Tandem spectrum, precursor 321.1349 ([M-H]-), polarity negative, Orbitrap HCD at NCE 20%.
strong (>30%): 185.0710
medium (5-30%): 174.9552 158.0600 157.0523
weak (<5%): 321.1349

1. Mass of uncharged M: 322.1430
2. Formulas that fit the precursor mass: C15H22ClF3N2 (-0.6 ppm), C18H18N4O2 (-2.5 ppm), C12H23ClN4O4 (+4.3 ppm), C11H18N10S (-4.6 ppm), C11H23N4O5P (+4.9 ppm); 20 CHNOPSFCl formulas within 5 ppm
3. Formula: C18H18N4O2
4. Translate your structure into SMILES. O=C(Cn1cc(-c2ccccc2)ncc1=O)NCCn1cccc1
